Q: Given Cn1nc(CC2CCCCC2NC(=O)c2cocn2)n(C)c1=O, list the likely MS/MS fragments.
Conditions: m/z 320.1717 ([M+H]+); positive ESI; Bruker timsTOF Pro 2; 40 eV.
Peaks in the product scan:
m/z (Th),intensity,Annotation
126.0668,100,C5H8N3O+
208.1451,31,C11H18N3O+
96.0084,8,C4H2NO2+
81.0704,8,C6H9+
128.0825,6,C5H10N3O+
140.0827,3,C6H10N3O+
CCS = 174.9
